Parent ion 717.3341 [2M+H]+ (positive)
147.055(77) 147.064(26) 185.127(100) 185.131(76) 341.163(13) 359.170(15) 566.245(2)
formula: C18H22N4O4
fragments: 147.055 C8H7N2O+
smiles: C1N(C(=O)Cn2c(=O)[nH]c3ccccc32)CC2COCCC12C(=O)NC
instrument: Bruker timsTOF Pro 2
collision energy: 60 eV
ccs: 268.4
